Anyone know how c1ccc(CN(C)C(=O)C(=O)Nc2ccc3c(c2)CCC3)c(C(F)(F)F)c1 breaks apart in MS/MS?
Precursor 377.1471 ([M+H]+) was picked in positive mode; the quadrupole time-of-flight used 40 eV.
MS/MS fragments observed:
Strong, >30%: m/z 159.0423
Medium, 5-30%: m/z 109.0451, 252.1188
Weak, <5%: m/z 132.0811, 150.0719, 158.0605, 205.1015, 224.0881, 232.0760, 232.1125, 250.1030, 251.1104, 260.1073, 278.0985
Collision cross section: 183.4
